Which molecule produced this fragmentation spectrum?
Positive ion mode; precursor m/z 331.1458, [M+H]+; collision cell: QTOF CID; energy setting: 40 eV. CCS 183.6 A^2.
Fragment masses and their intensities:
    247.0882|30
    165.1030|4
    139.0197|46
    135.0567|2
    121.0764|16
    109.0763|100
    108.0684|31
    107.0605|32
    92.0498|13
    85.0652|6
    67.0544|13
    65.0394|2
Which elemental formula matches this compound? C18H19FN2O3. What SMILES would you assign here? O=C(Nc1ccc(NC2CCOCC2)cc1)c1c(O)cccc1F.
